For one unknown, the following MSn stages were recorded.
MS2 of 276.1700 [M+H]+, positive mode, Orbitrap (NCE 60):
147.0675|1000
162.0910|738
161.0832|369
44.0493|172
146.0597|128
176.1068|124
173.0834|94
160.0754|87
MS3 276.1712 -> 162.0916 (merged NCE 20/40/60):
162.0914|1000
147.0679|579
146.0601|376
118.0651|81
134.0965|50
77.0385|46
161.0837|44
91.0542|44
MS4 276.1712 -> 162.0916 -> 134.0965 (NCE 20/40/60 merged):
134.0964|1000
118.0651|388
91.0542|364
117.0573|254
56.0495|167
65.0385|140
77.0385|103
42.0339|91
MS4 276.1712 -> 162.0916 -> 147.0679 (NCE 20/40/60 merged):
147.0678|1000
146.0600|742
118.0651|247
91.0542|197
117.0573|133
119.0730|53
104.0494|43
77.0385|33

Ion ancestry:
C15H22N3O2+ -(C5H10N2O)-> C10H12NO+ -(CO)-> C9H12N+
C15H22N3O2+ -(C5H10N2O)-> C10H12NO+ -(CH3)-> C9H9NO+
Based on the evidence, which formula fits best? C15H21N3O2. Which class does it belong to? Indoles and derivatives / Pyrroloindoles. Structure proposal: CNC(=O)Oc1ccc2c(c1)C1(C)CCN(C)C1N2C. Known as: physostigmine.
